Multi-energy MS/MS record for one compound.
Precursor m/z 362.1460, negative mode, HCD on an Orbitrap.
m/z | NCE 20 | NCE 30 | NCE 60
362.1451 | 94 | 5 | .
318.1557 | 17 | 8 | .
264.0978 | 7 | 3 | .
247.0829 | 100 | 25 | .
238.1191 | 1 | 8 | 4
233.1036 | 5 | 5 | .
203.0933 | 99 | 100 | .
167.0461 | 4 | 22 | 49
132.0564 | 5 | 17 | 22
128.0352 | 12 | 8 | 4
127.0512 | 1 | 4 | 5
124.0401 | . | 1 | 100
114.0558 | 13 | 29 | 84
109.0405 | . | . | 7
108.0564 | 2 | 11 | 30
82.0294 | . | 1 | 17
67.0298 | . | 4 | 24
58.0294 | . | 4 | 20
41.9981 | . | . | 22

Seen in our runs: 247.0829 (C11H11N4O3-) tops the low-energy scan, 124.0401 (C6H6NO2-) tops the high-energy scan.
- The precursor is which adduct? [M-H]-
- Assign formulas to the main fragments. 318.1557 C15H20N5O3-; 247.0829 C11H11N4O3-; 203.0933 C10H11N4O-; 167.0461 C7H7N2O3-; 132.0564 C7H6N3-; 128.0352 C5H6NO3-; 124.0401 C6H6NO2-; 114.0558 C5H8NO2-
- What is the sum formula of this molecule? C16H21N5O5
- Class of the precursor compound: Polypeptides
- What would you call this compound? Pglu-his-pro
- Resolved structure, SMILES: O=C1CCC(C(=O)NC(Cc2cnc[nH]2)C(=O)N2CCCC2C(=O)O)N1
